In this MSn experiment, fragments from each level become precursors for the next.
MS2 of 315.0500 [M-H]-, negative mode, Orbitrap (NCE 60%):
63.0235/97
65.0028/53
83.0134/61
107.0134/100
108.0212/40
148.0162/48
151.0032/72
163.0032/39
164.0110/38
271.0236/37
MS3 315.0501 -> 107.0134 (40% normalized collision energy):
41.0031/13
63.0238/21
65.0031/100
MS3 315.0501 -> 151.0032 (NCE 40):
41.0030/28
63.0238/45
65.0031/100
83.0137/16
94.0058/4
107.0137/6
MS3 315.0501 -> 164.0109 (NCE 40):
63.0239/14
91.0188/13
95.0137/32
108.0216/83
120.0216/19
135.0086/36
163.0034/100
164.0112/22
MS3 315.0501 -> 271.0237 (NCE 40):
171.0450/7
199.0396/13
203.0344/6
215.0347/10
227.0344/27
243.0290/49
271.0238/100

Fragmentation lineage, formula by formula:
C16H11O7- -(C10H8O5)-> C6H3O2-
C16H11O7- -(C8H7O3)-> C8H4O4-
C16H11O7- -(C2H4O)-> C14H7O6-
Question: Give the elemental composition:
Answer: C16H12O7
Question: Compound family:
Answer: Flavonoids / Flavones
Question: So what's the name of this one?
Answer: Isorhamnetin
Question: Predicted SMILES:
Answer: COc1cc(-c2oc3cc(O)cc(O)c3c(=O)c2O)ccc1O
